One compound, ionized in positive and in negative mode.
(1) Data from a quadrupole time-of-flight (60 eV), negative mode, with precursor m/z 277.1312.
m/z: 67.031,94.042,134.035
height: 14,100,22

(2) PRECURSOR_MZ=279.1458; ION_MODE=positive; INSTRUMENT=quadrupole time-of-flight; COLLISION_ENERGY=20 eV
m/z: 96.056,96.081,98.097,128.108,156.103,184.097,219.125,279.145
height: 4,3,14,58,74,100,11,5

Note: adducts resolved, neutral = 278.1385 from 277.1312 as [M-H]-, 278.1385 from 279.1458 as [M+H]+.
- What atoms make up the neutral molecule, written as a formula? C13H18N4O3
- Product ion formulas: from the [M-H]- precursor, 134.035 C6H4N3O-, 94.042 C4H4N3-, 67.031 C3H3N2-
- Candidate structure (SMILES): COC1CCCCN(CC(=O)Nc2cncnc2)C1=O
